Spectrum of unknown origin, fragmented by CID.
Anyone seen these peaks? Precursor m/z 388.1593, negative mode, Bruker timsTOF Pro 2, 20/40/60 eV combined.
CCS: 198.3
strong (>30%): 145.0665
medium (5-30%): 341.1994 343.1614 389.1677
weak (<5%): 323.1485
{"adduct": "[M-H]-", "formula": "C21H27NO4S", "groups": "amide; sulfone; benzene ring; furan", "smiles": "CS(=O)(=O)Cc1c(C(=O)NC2CCCCC23CCCC3)oc2ccccc12"}
